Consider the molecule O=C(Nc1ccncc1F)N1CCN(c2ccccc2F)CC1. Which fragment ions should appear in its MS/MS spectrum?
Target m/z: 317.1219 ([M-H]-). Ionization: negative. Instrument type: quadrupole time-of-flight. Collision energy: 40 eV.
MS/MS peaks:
[92.049 / 29 C6H6N-, 92.055 / 10, 111.035 / 50 C5H4FN2-, 111.038 / 100, 117.046 / 13, 159.092 / 35 C10H11N2-, 179.098 / 26 C10H12FN2-, 179.102 / 25]
